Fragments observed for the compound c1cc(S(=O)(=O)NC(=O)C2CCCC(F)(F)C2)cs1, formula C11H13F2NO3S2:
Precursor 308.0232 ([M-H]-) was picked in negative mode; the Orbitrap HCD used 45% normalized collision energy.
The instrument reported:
{308.022, 28} "C11H12F2NO3S2-",{288.016, 78} "C11H11FNO3S2-",{215.979, 3} "C7H6NO3S2-",{161.968, 100} "C4H4NO2S2-",{146.957, 15} "C4H3O2S2-",{98.991, 4},{82.995, 6},{41.998, 24} "CNO-"
